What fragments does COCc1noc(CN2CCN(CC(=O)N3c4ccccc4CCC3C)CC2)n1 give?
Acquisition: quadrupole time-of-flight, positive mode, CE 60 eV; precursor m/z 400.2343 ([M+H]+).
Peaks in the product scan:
<pre>
111.092|1.00
98.084|0.32
82.066|0.21
83.061|0.19
186.092|0.17
158.097|0.17
97.076|0.12
171.068|0.08
70.066|0.07
96.069|0.06
160.112|0.03
84.081|0.03
80.050|0.03
69.045|0.02
</pre>
